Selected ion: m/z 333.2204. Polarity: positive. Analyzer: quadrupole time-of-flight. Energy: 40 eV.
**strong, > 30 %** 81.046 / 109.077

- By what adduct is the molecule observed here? [M+H]+
- What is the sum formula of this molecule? C17H25FN6
- Main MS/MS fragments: 109.077 C6H9N2+; 81.046 C4H5N2+
- IHD? 8
- Chemical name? 1-[(1-ethyl-1H-pyrazol-4-yl)methyl]-4-(6-ethyl-5-fluoropyrimidin-4-yl)-1,4-diazepane
- Please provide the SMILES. CCc1ncnc(N2CCCN(Cc3cnn(CC)c3)CC2)c1F
